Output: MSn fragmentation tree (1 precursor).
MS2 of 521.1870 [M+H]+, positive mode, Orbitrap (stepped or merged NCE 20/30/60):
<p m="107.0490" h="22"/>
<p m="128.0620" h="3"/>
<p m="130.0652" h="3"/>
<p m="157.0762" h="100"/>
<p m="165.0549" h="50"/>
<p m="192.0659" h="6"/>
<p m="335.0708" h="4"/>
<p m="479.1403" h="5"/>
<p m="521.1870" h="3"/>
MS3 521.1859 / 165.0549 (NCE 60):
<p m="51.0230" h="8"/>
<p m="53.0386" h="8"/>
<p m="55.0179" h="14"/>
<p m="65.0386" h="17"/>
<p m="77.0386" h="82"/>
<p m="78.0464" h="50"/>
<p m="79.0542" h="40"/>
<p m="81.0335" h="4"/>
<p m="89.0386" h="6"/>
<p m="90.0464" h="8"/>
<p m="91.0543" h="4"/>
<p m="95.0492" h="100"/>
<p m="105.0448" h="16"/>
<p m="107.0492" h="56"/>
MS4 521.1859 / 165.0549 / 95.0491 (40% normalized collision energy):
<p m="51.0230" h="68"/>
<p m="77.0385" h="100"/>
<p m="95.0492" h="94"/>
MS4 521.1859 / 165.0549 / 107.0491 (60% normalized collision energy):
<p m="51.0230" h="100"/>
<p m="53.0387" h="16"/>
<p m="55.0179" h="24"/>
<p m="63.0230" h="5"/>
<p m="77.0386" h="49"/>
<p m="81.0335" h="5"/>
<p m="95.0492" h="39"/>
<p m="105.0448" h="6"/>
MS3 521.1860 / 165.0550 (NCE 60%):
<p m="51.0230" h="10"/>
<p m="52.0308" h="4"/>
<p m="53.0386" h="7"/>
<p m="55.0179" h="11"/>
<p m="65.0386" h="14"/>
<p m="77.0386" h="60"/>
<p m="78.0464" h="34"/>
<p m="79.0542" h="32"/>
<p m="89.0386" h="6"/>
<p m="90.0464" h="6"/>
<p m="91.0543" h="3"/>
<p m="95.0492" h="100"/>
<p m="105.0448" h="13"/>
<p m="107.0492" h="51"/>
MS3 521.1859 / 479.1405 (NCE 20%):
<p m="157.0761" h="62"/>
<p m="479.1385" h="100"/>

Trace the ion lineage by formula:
C27H29N4O5S+, minus C18H20N4O2S gives C9H9O3+, minus C3H2O2 gives C6H7O+
C27H29N4O5S+, minus C18H20N4O2S gives C9H9O3+, minus C2H2O2 gives C7H7O+
C27H29N4O5S+, minus C3H6 gives C24H23N4O5S+
FORMULA	C27H28N4O5S
CLASS	Organoheterocyclic compounds > Azoles > Pyrazoles
NAME	Taprenepag isopropyl
SMILES	CC(C)OC(=O)COc1cccc(CN(Cc2ccc(-n3cccn3)cc2)S(=O)(=O)c2cccnc2)c1
